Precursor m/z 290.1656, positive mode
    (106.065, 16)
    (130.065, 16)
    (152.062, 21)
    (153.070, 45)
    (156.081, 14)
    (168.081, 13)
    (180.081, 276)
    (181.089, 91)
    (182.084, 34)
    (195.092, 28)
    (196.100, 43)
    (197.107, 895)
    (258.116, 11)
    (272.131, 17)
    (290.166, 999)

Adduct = [M+H]+
Neutral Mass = 289.1579
Formula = C19H19N3
Fragments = 197.107 C13H13N2+, 181.089 C13H11N+, 180.081 C13H10N+
Class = Benzenoids > Triphenyl compounds
Smiles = Nc1ccc(C(c2ccc(N)cc2)c2ccc(N)cc2)cc1
Instrument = Orbitrap ID-X
Collision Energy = merged NCE 20/45/60
